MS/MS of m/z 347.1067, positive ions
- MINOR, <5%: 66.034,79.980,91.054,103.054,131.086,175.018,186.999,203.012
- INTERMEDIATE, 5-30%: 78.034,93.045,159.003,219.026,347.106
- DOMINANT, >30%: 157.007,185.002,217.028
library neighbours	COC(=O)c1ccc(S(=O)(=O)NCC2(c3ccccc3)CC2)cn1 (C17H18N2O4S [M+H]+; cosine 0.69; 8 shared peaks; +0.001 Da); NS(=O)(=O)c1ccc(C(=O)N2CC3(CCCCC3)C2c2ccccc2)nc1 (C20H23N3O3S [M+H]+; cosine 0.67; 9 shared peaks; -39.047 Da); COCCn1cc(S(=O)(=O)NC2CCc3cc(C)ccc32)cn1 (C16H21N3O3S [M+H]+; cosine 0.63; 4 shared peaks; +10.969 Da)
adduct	[M+H]+
formula	C17H18N2O4S
smiles	COC(=O)c1ccc(S(=O)(=O)NC2(c3ccccc3)CCC2)cn1
instrument	Bruker timsTOF Pro 2
collision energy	stepped 20/40/60 eV
ccs	173.6
